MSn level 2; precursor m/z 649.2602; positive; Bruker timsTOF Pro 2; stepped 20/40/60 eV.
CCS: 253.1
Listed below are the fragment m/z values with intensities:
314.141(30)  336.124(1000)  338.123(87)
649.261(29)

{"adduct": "[2M+Na]+", "neutral_mass": "313.1348", "formula": "C15H23NO4S", "precursor_ion": "C30H46N2NaO8S2+", "fragments": "336.124 C15H23NNaO4S+", "rdbe": "5"}
